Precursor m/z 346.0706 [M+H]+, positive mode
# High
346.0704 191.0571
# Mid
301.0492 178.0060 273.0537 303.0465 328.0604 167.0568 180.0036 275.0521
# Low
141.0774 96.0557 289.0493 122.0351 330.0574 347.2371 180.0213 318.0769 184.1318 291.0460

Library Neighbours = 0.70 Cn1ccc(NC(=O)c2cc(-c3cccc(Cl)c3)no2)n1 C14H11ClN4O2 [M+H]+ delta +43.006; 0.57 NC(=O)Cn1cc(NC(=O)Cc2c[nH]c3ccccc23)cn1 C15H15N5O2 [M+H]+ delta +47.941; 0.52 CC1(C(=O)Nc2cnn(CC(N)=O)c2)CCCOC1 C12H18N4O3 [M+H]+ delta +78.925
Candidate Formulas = C20H11NO5 (-1.2 ppm), C15H12ClN5O3 (+1.3 ppm), C9H14ClF2N5O5 (-5.3 ppm), C12H13ClF5N3O (-9.9 ppm); 103 CHNOPSFCl formulas within 10 ppm
Formula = C15H12ClN5O3
Groups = amide; benzene ring; pyrazole; aryl chloride
Smiles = c1(NC(=O)c2cc(-c3cccc(Cl)c3)no2)ccn(CC(N)=O)n1
Instrument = Bruker timsTOF Pro 2
Collision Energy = 20 eV
Ccs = 187.7
